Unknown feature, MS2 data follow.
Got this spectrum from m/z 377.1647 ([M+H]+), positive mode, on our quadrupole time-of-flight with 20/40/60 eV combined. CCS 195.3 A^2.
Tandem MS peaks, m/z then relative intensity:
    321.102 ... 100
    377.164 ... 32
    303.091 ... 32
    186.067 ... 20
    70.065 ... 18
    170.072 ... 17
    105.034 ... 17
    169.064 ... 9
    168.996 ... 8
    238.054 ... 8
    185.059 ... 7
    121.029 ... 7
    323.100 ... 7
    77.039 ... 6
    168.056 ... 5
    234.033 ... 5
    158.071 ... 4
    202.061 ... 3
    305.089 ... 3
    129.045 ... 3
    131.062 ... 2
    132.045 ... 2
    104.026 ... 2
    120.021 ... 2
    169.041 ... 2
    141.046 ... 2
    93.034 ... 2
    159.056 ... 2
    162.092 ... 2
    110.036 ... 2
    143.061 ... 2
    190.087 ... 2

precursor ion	C18H25N4O3S+
formula	C18H24N4O3S
groups	amide, sulfonamide, benzene ring, pyrrolidine, pyrazole
smiles	N(C(=O)c1cccc(S(=O)(=O)N2CCCC2)c1)c1ccnn1C(C)CC
